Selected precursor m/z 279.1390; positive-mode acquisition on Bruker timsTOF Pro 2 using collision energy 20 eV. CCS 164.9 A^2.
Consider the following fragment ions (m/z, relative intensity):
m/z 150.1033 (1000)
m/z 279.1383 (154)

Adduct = [M+H]+
Candidate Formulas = C16H19FO3 (-0.4 ppm), C12H18N6S (+1.3 ppm), C11H22N2O4S (+6.1 ppm), C8H18N6O5 (-7.7 ppm); 20 CHNOPSFCl formulas within 10 ppm
Formula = C12H18N6S
Smiles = C(C)c1nsc(NCCc2nnc3n2CCCC3)n1
